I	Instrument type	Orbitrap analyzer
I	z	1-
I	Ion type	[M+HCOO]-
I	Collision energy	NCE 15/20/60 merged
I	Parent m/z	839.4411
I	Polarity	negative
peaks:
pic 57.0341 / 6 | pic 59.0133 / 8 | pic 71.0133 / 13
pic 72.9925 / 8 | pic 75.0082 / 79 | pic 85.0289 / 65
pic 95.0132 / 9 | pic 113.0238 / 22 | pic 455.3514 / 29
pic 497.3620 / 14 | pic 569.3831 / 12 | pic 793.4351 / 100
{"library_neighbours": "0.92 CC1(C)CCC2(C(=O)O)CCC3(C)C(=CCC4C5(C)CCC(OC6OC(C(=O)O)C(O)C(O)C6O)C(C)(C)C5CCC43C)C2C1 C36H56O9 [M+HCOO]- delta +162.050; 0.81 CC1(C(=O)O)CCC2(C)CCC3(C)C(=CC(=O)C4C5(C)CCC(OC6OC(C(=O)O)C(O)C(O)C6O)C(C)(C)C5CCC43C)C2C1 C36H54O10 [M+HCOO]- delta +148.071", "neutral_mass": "794.4453", "formula": "C42H66O14", "fragments": "793.4351 C42H65O14-; 85.0289 C4H5O2-; 75.0082 C2H3O3-", "neutral_losses": "CH2O2 (formic acid from the adduct) to 793.4351", "class": "Lipids and lipid-like molecules > Prenol lipids > Terpene glycosides", "smiles": "C1CC(OC2OC(C(=O)O)C(O)C(O)C2O)C(C)(C)C2CCC3(C)C(CC=C4C5CC(C)(C)CCC5(C(=O)OC5OC(CO)C(O)C(O)C5O)CCC43C)C12C", "name": "Wedelin", "reported_from": "Panax japonicus, Chenopodium quinoa, Panax stipuleanatus, Panax ginseng and 2 more"}
